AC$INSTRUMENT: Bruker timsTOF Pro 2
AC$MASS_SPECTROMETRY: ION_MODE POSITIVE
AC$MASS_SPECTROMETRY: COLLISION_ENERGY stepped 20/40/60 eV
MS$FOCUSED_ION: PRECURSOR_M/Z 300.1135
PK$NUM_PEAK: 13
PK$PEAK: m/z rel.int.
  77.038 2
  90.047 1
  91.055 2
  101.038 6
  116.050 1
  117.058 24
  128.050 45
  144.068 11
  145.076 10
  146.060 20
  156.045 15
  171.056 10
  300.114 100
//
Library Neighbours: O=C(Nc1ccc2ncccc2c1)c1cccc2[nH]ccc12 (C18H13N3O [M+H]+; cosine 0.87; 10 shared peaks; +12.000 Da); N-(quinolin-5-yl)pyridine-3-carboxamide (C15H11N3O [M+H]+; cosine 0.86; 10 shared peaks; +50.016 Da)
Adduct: [M+H]+
Formula: C19H13N3O
Smiles: O=C(Nc1ccc2ncccc2c1)c1cccc2ncccc12
